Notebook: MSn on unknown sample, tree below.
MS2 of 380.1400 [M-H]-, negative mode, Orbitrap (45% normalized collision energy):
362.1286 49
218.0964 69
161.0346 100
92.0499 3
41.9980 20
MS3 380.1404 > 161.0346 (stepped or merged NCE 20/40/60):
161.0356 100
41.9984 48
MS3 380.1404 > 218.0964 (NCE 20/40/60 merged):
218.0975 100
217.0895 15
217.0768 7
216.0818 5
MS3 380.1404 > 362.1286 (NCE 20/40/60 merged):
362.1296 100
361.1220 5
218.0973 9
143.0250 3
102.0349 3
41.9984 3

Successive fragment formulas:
C24H18N3O2- -(C16H13N)-> C8H5N2O2-
C24H18N3O2- -(C8H6N2O2)-> C16H12N-
C24H18N3O2- -(H2O)-> C24H16N3O-
{"formula": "C24H19N3O2", "name": "N-(2-carbamoylphenyl)-2-(4-methylphenyl)quinoline-4-carboxamide", "smiles": "n1c(-c2ccc(C)cc2)cc(C(=O)Nc2ccccc2C(N)=O)c2ccccc12"}
